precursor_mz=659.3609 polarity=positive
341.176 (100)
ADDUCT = [2M+Na]+
FORMULA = C17H23FN4O
INSTRUMENT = Bruker timsTOF Pro 2
COLLISION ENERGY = stepped 20/40/60 eV
CCS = 264.2
